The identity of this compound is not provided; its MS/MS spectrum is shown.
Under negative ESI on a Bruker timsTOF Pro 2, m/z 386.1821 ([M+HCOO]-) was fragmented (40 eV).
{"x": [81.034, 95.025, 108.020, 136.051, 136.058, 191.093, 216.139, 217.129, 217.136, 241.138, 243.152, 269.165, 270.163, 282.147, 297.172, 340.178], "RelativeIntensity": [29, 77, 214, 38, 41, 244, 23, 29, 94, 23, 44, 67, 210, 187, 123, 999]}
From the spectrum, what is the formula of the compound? C18H23N5O2. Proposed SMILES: CC1CN(Cc2ccccc2)CC1C(=O)Nc1cnn(CC(N)=O)c1. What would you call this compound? (3S,4S)-1-benzyl-N-[1-(carbamoylmethyl)-1H-pyrazol-4-yl]-4-methylpyrrolidine-3-carboxamide.
